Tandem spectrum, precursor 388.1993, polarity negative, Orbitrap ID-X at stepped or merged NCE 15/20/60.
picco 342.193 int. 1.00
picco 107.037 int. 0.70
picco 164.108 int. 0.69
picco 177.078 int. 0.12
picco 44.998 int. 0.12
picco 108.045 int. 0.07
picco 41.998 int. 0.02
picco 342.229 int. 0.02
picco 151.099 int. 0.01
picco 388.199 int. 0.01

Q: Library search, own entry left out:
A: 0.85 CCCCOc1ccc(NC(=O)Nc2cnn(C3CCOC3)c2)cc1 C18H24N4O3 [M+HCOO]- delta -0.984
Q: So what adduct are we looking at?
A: [M+HCOO]-
Q: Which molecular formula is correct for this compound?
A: C18H25N5O2
Q: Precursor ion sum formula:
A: C19H26N5O4-
Q: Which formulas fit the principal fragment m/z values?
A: 342.193 C18H24N5O2-, 177.078 C8H9N4O-, 164.108 C10H14NO-, 108.045 C6H6NO-
Q: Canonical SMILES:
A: O=C(Nc1cccc(OCC(C)C)c1)NC1CCc2nc(C)nn2C1
